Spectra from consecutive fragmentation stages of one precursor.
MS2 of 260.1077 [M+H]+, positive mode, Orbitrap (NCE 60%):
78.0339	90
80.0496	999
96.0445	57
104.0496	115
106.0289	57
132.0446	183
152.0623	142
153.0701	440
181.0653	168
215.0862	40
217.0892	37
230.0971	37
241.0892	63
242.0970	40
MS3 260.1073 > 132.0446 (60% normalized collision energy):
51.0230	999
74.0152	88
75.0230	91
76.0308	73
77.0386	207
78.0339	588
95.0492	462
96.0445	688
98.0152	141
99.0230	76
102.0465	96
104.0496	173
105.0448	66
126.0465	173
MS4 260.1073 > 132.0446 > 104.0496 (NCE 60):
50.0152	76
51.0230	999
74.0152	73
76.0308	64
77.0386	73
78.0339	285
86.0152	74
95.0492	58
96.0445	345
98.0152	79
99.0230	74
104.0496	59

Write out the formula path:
C18H14NO+ -(C10H8)-> C8H6NO+ -(CO)-> C7H6N+
Question: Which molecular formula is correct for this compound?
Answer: C18H13NO
Question: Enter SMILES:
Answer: c1cc2ccccc2cc1C=CC(=O)c1cccnc1
